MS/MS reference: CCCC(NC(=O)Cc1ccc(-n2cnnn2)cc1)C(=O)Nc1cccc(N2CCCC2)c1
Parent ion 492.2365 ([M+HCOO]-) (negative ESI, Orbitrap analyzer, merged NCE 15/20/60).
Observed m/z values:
{446.2314 = 100 / 161.1077 = 87 / 260.1762 = 80 / 286.1558 = 64 / 284.1150 = 36 / 129.0453 = 18 / 185.0463 = 15 / 157.0401 = 8}
